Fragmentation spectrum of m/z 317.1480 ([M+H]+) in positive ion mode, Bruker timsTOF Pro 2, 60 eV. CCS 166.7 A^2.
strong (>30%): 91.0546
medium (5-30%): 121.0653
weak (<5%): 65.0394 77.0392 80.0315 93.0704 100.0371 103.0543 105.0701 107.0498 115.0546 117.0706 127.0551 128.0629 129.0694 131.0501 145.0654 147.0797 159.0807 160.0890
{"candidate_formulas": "C18H21FN2S (-0.7 ppm), C15H19F3N2O2 (+2.7 ppm), C8H22FN6O4P (-5.4 ppm), C17H26ClFS (-6.5 ppm), C10H20N8O2S (-7.2 ppm); 42 CHNOPSFCl formulas within 10 ppm", "formula": "C15H19F3N2O2", "precursor_ion": "C15H20F3N2O2+", "fragments": "121.0653 C8H9O+, 115.0546 C9H7+, 93.0704 C7H9+, 91.0546 C7H7+", "diagnostic_ions": "91.0546 = benzyl/tropylium", "smiles": "COc1ccccc1CC1CCCN1C(=O)NCC(F)(F)F"}
